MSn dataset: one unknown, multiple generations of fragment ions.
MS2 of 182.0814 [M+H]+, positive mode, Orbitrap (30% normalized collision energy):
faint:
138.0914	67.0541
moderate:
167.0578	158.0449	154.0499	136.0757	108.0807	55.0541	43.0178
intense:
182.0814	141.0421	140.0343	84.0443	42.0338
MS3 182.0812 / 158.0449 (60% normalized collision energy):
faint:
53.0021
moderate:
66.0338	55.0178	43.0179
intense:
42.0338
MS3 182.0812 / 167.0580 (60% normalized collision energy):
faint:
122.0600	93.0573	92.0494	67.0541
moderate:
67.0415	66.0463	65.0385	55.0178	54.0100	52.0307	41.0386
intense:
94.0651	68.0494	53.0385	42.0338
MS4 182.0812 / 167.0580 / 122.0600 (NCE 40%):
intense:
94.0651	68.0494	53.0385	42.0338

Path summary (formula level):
C9H12NO3+, minus CH3 gives C8H9NO3+, minus CHO2 gives C7H8NO+
Top-ranked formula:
C9H11NO3
Common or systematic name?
2-(cyclopropylmethyl)-4-methyl-1,3-oxazole-5-carboxylic acid
Canonical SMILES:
Cc1nc(CC2CC2)oc1C(=O)O
